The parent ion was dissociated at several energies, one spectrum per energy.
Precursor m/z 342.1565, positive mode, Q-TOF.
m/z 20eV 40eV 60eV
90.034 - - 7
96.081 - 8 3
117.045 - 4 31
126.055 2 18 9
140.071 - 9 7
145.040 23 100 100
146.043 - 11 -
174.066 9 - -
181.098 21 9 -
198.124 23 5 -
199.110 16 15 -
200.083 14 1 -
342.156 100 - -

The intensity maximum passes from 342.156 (C17H20N5O3+) at low energy to 145.040 (C8H5N2O+) at high energy.
Question: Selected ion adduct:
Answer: [M+H]+
Question: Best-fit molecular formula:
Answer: C17H19N5O3
Question: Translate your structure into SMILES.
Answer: CNC(=O)C1CC(=O)N(C2CN(C(=O)c3c[nH]c4cccnc34)C2)C1
